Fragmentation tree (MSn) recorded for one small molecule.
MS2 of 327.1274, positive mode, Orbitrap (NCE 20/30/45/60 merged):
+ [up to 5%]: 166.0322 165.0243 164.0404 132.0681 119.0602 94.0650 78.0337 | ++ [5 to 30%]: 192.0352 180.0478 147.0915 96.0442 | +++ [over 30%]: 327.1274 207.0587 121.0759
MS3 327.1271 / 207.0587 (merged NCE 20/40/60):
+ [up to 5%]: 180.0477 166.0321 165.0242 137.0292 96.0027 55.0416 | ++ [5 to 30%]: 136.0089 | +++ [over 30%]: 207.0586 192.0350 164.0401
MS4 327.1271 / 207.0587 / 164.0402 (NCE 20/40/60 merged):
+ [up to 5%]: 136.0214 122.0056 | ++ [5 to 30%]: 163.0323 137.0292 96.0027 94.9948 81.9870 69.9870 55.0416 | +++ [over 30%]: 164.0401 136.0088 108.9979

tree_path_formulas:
C17H19N4OS+, minus C7H8N2 gives C10H11N2OS+, minus C2H3O gives C8H8N2S+
Q: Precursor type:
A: [M+H]+
Q: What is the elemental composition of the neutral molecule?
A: C17H18N4OS
Q: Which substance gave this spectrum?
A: 5-methoxy-2-[4-(pyridin-2-yl)piperazin-1-yl]-1,3-benzothiazole
Q: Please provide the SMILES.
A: n1c(N2CCN(c3ccccn3)CC2)sc2ccc(OC)cc12
